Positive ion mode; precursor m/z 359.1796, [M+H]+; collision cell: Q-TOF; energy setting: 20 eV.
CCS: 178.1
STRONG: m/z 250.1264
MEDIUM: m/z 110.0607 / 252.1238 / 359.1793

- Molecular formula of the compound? C20H26N2O2S
- What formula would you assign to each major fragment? 250.1264 C14H20NOS+, 110.0607 C6H8NO+
- What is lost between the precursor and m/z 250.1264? C6H7NO
- Can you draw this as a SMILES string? S(Cc1c(C)noc1C)c1ccccc1C(=O)N1CCCCCCC1
- Known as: 1-(2-{[(3,5-dimethyl-1,2-oxazol-4-yl)methyl]sulfanyl}benzoyl)azocane
